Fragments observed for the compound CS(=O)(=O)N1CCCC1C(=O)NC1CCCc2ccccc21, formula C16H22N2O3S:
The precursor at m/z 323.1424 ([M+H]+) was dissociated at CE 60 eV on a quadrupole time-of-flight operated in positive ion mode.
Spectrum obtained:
M/Z	rel. int. (%)	assignment
70.066	12	C4H8N+
91.054	100	C7H7+
115.054	6	C9H7+
115.056	4
116.062	10	C9H8+
129.067	5
129.070	4	C10H9+
129.072	3
131.082	8
131.087	44
148.041	4
279.094	3	C14H17NO3S+
Collision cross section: 179.2
